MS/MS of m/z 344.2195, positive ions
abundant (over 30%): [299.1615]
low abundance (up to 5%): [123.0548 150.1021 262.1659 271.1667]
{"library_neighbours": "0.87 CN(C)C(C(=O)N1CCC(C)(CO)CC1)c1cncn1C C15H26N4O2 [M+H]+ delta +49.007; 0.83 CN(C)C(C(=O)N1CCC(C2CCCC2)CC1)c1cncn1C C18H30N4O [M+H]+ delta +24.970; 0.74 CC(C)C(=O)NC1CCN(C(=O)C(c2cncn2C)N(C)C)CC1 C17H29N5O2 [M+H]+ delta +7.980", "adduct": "[M+H]+", "neutral_mass": "343.2121", "formula": "C17H25N7O", "fragments": "299.1615 C15H19N6O+", "smiles": "CN(C)C(C(=O)N1CCCC(c2ccnc(N)n2)C1)c1cncn1C", "instrument": "Orbitrap ID-X", "collision_energy": "20% (normalized)"}
